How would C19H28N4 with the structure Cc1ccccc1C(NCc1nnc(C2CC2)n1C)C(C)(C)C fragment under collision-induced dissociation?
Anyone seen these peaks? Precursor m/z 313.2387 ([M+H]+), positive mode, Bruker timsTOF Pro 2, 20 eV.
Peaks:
**Dominant** 153.114 [C7H13N4+]
**Intermediate** 105.070 [C8H9+] 119.086 [C9H11+] 124.087 [C6H10N3+] 136.087 [C7H10N3+] 161.133 [C12H17+] 313.239 [C19H29N4+]
